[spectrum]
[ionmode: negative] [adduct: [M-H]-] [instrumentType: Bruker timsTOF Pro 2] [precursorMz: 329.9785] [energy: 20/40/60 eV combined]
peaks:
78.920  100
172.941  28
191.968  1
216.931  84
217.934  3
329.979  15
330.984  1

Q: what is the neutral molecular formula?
C12H11BrFNO4
Annotated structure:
O=C(O)C1COCCN1C(=O)c1cc(F)ccc1Br
